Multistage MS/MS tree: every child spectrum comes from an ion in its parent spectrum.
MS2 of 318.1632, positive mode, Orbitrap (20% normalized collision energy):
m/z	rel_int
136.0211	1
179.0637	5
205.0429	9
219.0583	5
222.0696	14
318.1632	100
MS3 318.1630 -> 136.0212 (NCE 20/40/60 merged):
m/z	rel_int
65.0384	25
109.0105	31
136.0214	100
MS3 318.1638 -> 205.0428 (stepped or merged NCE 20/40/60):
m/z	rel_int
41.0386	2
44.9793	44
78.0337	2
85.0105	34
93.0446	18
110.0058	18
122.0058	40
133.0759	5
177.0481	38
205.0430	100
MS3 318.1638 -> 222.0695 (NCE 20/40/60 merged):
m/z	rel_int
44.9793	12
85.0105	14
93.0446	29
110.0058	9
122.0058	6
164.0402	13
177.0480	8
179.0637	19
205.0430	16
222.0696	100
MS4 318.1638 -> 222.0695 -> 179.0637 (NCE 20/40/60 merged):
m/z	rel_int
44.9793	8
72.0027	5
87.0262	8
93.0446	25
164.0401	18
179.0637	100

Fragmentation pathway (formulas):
C17H24N3OS+ -(C7H15N)-> C10H9N2OS+
C17H24N3OS+ -(C7H12)-> C10H12N3OS+ -(CHNO)-> C9H11N2S+
- Which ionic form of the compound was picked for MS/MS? [M+H]+
- Molecular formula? C17H23N3OS
- Structure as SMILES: CCc1nc(-n2cccc2)sc1C(=O)NC1CCC(C)CC1
- Identity: 4-ETHYL-N-(4-METHYLCYCLOHEXYL)-2-(1H-PYRROL-1-YL)-1,3-THIAZOLE-5-CARBOXAMIDE
